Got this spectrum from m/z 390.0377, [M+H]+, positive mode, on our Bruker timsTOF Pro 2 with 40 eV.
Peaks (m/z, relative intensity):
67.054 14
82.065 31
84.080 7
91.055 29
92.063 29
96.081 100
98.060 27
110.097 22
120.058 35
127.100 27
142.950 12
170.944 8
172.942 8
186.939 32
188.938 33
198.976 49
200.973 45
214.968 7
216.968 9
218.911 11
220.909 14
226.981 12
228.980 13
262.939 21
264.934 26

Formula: C15H20BrNO4S
Name: 8-(3-bromo-4-ethoxybenzenesulfonyl)-5-oxa-8-azaspiro[3.5]nonane
Smiles: C1CN(S(=O)(=O)c2ccc(OCC)c(Br)c2)CC2(CCC2)O1
